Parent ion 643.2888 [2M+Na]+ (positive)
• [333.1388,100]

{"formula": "C16H20F2N2O2", "instrument": "Bruker timsTOF Pro 2", "collision_energy": "20/40/60 eV combined", "ccs": "241.6"}
